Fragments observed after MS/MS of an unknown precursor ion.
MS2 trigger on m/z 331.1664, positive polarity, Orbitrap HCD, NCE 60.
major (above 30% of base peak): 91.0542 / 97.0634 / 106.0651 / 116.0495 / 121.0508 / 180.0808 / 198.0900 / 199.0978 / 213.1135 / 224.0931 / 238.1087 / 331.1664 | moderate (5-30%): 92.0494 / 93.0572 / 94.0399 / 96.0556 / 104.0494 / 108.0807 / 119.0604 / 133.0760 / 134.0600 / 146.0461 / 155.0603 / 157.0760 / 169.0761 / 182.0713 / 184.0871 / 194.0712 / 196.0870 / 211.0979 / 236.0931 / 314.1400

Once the [M+H]+ adduct is accounted for, M = 331.1664 - 1.0073 = 330.1591 Da.
Formula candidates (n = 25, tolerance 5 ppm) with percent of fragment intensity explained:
C15H23FN2O5 +0.1 ppm, 60%
C19H18N6 -0.5 ppm, 98%
C11H22N8O2S +1.5 ppm, 53%
C18H22N2O4 +3.5 ppm, 47%
C16H19FN6O -4.0 ppm, 95%
Given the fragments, C19H18N6 is the most plausible formula (-0.5 ppm; RDBE 14).
Formulas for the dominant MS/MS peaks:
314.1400 C19H16N5+, loss of ammonia (H3N)
238.1087 C13H12N5+, loss of C6H7N
224.0931 C12H10N5+, loss of C7H9N
108.0807 C7H10N+, loss of C12H9N5
106.0651 C7H8N+, loss of C12H11N5
104.0494 C7H6N+, loss of C12H13N5
91.0542 C7H7+, loss of C12H12N6
Cleavage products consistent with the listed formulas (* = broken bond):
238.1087 *c1nc(Nc2ccccc2C)c2cnn(C)c2n1
224.0931 *c1nc(Nc2ccccc2)nc2c1cnn2C
108.0807 *Nc1ccccc1C
106.0651 *Nc1ccccc1C
Result: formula C19H18N6, SMILES Cc1ccccc1Nc1nc(Nc2ccccc2)nc2c1cnn2C
